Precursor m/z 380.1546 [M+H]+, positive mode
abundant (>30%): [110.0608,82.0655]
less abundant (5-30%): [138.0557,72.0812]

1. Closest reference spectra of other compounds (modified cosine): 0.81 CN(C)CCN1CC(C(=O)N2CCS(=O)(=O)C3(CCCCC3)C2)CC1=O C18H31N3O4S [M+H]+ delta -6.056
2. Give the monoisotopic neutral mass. 379.1463
3. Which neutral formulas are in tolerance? C19H23ClFN3O2 (+2.7 ppm), C18H23FN3O3P (+3.2 ppm), C16H21N5O6 (-4.9 ppm), C14H24Cl2FN7 (+5.0 ppm), C11H20F2N9O2P (+7.3 ppm); 95 CHNOPSFCl formulas within 10 ppm
4. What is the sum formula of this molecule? C19H23ClFN3O2
5. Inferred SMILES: CCc1nc(C)c(C(=O)NCC(c2c(F)cccc2Cl)N2CCCC2)o1
6. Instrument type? Bruker timsTOF Pro 2
7. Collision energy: 60 eV
8. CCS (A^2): 189.1
